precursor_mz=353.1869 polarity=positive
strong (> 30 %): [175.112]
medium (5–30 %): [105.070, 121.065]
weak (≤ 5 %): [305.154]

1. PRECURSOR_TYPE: [M+H]+
2. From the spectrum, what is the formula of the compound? C21H24N2O3
3. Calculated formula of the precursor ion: C21H25N2O3+
4. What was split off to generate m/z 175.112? C9H10N2O2
5. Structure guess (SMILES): COc1ccc(C2(NC(=O)c3ccc(NC(C)=O)cc3)CCCC2)cc1
6. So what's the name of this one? 4-acetamido-N-[1-(4-methoxyphenyl)cyclopentyl]benzamide
7. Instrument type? Bruker timsTOF Pro 2
8. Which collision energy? 20/40/60 eV combined
9. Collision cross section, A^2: 271.8
